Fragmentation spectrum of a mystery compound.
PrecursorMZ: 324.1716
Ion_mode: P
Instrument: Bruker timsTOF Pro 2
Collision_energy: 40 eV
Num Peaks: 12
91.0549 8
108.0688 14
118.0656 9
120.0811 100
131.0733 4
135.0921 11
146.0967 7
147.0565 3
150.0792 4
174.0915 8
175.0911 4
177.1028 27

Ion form [M+H]+; neutral M computed as 324.1716 - 1.0073 = 323.1643.
Considering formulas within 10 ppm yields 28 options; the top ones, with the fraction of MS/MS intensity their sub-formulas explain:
C16H22FN3O3 -0.6 ppm, 98%
C19H21N3O2 +2.9 ppm, 96%
C16H25N3O2S -7.5 ppm, 96%
Rather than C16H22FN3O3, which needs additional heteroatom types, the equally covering C19H21N3O2 is selected (+2.9 ppm, RDBE 11).
Fragment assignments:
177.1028 C10H13N2O+, loss of C9H9NO
174.0915 C11H12NO+, loss of C8H10N2O
135.0921 C8H11N2+, loss of C11H11NO2
120.0811 C8H10N+, loss of C11H12N2O2
118.0656 C8H8N+, loss of C11H14N2O2
108.0688 C6H8N2+, loss of C13H14NO2
91.0549 C7H7+, loss of C12H15N3O2
These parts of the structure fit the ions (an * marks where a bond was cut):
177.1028 *CC(*)Nc1cccc(NC(C)=O)c1
174.0915 *C1CCN(c2ccc(C)cc2)C1=O
120.0811 *CN(*)c1ccc(C)cc1
118.0656 *CN(*)c1ccc(C)cc1
Formula C19H21N3O2 - structure c1c(NC(C)=O)cccc1NC1CCN(c2ccc(C)cc2)C1=O.
